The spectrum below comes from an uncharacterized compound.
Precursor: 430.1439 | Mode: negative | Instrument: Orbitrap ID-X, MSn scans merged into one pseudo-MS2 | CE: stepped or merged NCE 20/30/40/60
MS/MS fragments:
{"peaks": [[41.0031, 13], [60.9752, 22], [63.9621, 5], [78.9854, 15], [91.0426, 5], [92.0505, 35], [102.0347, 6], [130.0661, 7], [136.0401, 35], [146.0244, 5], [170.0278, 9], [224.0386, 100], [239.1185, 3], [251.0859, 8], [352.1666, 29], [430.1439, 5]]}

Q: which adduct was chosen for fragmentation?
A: [M-H]-
Q: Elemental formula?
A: C21H25N3O5S
Q: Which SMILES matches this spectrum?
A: CC(C(=O)Nc1ccccc1C(=O)N1CCOCC1)N(c1ccccc1)S(C)(=O)=O
